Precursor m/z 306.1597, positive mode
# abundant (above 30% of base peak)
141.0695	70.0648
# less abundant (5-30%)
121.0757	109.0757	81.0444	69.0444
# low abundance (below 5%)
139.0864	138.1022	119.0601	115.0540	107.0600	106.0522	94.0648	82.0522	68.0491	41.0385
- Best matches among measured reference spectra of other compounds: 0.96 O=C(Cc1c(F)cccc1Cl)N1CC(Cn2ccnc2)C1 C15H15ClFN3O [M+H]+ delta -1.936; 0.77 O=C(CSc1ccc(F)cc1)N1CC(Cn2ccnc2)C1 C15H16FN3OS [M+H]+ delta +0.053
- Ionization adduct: [M+H]+
- what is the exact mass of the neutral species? 305.1528
- what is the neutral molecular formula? C19H19N3O
- Identify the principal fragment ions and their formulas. 141.0695 C11H9+; 121.0757 C7H9N2+; 109.0757 C6H9N2+; 70.0648 C4H8N+; 69.0444 C3H5N2+
- Annotated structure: O=C(Cc1cccc2ccccc12)N1CC(Cn2ccnc2)C1
- Instrument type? Orbitrap ID-X
- Which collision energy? NCE 60
